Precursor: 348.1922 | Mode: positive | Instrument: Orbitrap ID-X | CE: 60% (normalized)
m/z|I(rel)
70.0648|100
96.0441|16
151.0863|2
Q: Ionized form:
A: [M+H]+
Q: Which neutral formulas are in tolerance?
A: C11H25N9O2S (-0.8 ppm), C18H25N3O4 (+1.2 ppm), C11H22F5N7 (-2.2 ppm), C15H29ClF3NO2 (+3.0 ppm), C16H30FN3S2 (-4.6 ppm); 19 CHNOPSFCl formulas within 5 ppm
Q: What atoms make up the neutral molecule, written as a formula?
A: C18H25N3O4
Q: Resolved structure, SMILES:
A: CC(C)(C)OC(=O)N1CCCC1C(=O)N1CC(Oc2cccnc2)C1
